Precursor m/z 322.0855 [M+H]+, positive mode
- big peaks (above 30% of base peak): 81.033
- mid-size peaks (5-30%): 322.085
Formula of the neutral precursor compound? C14H15N3O4S. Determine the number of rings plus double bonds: 9. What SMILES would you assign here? O=C(c1cnccn1)N1CCC(S(=O)(=O)Cc2ccco2)C1. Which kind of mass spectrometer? Orbitrap ID-X. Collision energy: NCE 15.
